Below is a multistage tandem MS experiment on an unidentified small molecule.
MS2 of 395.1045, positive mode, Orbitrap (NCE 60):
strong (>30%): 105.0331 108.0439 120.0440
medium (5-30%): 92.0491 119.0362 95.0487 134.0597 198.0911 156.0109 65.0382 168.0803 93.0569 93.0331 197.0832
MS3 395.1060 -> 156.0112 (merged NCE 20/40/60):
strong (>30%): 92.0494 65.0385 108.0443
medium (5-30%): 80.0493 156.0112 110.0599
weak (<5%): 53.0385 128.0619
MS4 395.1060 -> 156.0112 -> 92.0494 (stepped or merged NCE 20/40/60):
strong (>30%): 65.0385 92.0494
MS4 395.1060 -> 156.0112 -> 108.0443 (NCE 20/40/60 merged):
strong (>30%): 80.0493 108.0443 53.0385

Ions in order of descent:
C21H19N2O4S+ -(C15H13NO2)-> C6H6NO2S+ -(O2S)-> C6H6N+
C21H19N2O4S+ -(C15H13NO2)-> C6H6NO2S+ -(OS)-> C6H6NO+
1. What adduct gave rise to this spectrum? [M+H]+
2. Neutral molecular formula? C21H18N2O4S
3. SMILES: c1ccccc1C(=O)c1ccc(NS(=O)(=O)c2ccc(NC(C)=O)cc2)cc1
4. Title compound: N-[4-[(4-benzoylphenyl)sulfamoyl]phenyl]acetamide
